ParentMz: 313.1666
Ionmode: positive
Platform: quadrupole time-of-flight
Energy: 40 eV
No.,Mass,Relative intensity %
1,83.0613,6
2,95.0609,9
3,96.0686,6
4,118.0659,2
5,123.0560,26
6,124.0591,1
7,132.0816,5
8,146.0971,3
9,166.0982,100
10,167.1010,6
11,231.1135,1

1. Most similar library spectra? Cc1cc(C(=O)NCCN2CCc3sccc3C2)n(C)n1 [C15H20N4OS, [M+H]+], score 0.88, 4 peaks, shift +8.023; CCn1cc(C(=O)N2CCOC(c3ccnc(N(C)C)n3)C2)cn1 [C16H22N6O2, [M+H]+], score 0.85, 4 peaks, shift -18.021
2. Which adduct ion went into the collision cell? [M+H]+
3. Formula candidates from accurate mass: C17H20N4O2 (+2.2 ppm), C15H25N2O3P (-3.1 ppm), C9H25ClN8S (-5.8 ppm), C12H20F4N4O (+6.4 ppm); 31 CHNOPSFCl formulas within 10 ppm
4. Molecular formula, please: C17H20N4O2
5. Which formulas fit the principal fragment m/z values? 166.0982 C8H12N3O+, 123.0560 C6H7N2O+, 95.0609 C5H7N2+
6. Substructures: amide; benzene ring; imidazole
7. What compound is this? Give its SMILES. Cc1nccn1CC(=O)NC(C)C(=O)N1CCc2ccccc21
